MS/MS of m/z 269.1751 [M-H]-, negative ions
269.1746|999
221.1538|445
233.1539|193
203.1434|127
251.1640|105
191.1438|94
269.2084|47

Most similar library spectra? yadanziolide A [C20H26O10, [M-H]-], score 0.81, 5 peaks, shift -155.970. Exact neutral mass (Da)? 270.1831. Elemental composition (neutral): C15H26O4. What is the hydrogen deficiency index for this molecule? 3. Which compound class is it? Alcohols and polyols. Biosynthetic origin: Terpenoids > Sesquiterpenoids > Drimane sesquiterpenoids. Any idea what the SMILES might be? CC1(C)CCCC2(C)C1C(O)C=C(CO)C2(O)CO. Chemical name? 12-Hydroxy-6-epi-albrassitriol. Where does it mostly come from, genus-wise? Aspergillus. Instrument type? Orbitrap ID-X. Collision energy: NCE 20.
